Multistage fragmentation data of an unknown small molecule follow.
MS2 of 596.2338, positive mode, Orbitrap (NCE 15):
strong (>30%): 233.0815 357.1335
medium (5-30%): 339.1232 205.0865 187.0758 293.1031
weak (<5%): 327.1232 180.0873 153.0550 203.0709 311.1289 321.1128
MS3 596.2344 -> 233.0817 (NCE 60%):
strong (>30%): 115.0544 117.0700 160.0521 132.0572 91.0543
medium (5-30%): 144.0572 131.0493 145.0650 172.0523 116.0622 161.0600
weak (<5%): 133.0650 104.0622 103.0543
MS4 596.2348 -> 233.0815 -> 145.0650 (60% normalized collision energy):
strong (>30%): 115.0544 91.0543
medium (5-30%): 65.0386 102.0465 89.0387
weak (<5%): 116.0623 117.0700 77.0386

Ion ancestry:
C28H38NO13+ -(C15H25NO9)-> C13H13O4+ -(C3H4O3)-> C10H9O+
{"adduct": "[M+NH4]+", "formula": "C28H34O13", "smiles": "COc1cc(C2OCC3(OC(C)=O)C(c4ccc(OC5OC(CO)C(O)C(O)C5O)c(OC)c4)OCC23)ccc1O", "name": "8-Hydroxypinoresinol-acetat"}
